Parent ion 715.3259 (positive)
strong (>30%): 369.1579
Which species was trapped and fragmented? [2M+Na]+
Neutral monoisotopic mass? 346.1681
So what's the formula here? C22H22N2O2
Determine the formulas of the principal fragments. 369.1579 C22H22N2NaO2+
Instrument: Bruker timsTOF Pro 2
CE: 20 eV
Collision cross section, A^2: 270.1
